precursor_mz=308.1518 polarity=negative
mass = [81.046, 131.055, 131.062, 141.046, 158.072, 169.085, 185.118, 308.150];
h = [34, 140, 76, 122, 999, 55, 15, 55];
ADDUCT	[M-H]-
FORMULA	C17H19N5O
PRECURSOR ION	C17H18N5O-
FRAGMENTS	158.072 C9H8N3-, 141.046 C9H5N2-, 131.062 C8H7N2-
SMILES	Cc1cccc2c(NC3CCOC3c3nccn3C)ncnc12
INSTRUMENT	Bruker timsTOF Pro 2
COLLISION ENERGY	40 eV
CCS	176.2
